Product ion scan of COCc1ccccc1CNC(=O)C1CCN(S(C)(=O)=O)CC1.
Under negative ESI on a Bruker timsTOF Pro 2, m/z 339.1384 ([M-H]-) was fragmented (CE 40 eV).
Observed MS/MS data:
m/e | Abund
--- | ---
78.973 | 167
78.985 | 89
93.997 | 1000
98.062 | 66
116.052 | 47
127.088 | 147
261.165 | 42
